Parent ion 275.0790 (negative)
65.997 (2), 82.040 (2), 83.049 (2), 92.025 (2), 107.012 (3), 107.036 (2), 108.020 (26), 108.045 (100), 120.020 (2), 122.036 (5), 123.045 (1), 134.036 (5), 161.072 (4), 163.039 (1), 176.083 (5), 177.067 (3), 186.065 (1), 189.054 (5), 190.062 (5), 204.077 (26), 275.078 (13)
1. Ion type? [M-H]-
2. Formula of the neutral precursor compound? C12H12N4O4
3. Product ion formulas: 134.036 C6H4N3O-; 108.045 C6H6NO-; 108.020 C4H2N3O-
4. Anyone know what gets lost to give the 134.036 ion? C6H7NO3
5. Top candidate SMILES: O=C(O)Cn1cc(NC(=O)c2cc(C3CC3)on2)cn1
6. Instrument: Bruker timsTOF Pro 2
7. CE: stepped 20/40/60 eV
8. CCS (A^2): 170.2
